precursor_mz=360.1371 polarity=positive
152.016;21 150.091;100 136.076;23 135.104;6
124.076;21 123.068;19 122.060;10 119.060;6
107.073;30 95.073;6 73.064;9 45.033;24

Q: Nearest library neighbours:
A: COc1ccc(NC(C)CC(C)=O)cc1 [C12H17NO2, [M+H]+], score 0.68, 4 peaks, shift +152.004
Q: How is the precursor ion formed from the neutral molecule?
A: [M+H]+
Q: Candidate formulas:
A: C13H22ClN7OS (+0.9 ppm), C18H21N3O3S (-1.5 ppm), C11H21N9OS2 (-3.4 ppm); 40 CHNOPSFCl formulas within 5 ppm
Q: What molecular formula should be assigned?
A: C18H21N3O3S
Q: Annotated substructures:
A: methoxy, benzene ring, pyridine, imidazole
Q: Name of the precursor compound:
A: Rabeprazole
Q: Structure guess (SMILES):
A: c1(C)c(OCCCOC)ccnc1C[S+]([O-])c1nc2ccccc2[nH]1
Q: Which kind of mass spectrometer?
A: Orbitrap ID-X
Q: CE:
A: NCE 60
